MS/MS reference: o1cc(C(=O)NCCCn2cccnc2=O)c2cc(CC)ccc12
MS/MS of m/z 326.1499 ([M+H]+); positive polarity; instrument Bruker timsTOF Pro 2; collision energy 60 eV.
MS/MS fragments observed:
strong (>30%): 173.060 [C11H9O2+]
medium (5-30%): 91.055 [C7H7+] 115.055 [C9H7+] 117.070 [C9H9+] 130.042 158.037
weak (<5%): 102.047 [C8H6+]
CCS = 179.4
